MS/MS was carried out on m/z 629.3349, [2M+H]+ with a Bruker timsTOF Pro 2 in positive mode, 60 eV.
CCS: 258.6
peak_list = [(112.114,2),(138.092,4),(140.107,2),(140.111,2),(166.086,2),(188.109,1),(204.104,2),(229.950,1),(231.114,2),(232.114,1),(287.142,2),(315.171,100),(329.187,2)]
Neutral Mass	314.1630
Formula	C18H22N2O3
Fragments	315.171 C18H23N2O3+, 138.092 C8H12NO+
Smiles	Cc1nc(CC(C)C)oc1C(=O)Nc1ccc2c(c1)CCCO2
